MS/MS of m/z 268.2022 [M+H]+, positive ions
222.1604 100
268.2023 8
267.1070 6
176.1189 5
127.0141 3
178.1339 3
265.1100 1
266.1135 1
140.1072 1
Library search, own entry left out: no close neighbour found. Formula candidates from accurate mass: C14H25N3O2 (+0.9 ppm), C7H25N9S (-1.6 ppm), C11H26FN3O3 (-3.4 ppm), C9H26ClN7 (+4.1 ppm), C7H22FN9O (+6.7 ppm). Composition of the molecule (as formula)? C14H25N3O2. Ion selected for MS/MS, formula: C14H26N3O2+. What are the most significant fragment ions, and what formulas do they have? 222.1604 C12H20N3O+; 176.1189 C10H14N3+. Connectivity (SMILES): O(CC)C(CN1CCCC(c2ccn[nH]2)C1)OCC. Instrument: Bruker timsTOF Pro 2. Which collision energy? 20 eV. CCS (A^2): 159.1.
